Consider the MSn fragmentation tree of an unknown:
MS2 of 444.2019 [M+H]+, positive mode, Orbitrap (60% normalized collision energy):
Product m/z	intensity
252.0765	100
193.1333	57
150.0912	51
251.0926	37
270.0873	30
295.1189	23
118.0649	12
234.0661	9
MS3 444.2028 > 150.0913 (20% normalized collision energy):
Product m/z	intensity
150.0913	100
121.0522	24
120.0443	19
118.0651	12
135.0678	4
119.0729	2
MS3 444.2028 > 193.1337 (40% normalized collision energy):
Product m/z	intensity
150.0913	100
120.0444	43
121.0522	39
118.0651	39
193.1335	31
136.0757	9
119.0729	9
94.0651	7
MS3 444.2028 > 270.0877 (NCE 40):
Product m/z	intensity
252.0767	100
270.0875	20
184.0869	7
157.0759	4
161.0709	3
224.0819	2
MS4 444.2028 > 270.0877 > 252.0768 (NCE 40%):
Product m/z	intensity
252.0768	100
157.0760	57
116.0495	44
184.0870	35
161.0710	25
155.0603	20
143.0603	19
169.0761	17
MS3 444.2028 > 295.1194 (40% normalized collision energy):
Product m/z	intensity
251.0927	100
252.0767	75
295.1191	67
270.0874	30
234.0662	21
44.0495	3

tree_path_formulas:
C25H26N5O3+ -(C16H14N4O2)-> C9H12NO+
C25H26N5O3+ -(C14H9N3O2)-> C11H17N2O+
C25H26N5O3+ -(C9H11NO)-> C16H15N4O2+
Q: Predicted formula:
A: C25H25N5O3
Q: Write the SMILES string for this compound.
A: c1(OC)ccccc1N1CCN(C(=O)c2c[nH]c3c(c(C)nn3-c3ccccc3)c2=O)CC1
